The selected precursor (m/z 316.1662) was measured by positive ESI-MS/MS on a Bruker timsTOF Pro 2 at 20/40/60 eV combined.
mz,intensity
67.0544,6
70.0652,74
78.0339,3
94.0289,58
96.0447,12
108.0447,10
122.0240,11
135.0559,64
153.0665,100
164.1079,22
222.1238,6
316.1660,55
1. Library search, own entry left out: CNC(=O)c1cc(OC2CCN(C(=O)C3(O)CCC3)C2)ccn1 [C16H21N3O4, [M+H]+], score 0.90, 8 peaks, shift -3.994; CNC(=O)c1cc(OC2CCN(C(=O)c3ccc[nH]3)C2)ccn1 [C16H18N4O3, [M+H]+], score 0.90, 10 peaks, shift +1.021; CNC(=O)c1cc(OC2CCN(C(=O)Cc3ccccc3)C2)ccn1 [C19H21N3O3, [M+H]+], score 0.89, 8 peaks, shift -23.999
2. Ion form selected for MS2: [M+H]+
3. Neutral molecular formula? C17H21N3O3
4. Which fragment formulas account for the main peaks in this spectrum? 153.0665 C7H9N2O2+, 135.0559 C7H7N2O+, 70.0652 C4H8N+
5. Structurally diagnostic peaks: 70.0652 = pyrrolinium (proline/pyrrolidine immonium)
6. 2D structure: CNC(=O)c1cc(OC2CCN(C(=O)C3CC=CC3)C2)ccn1
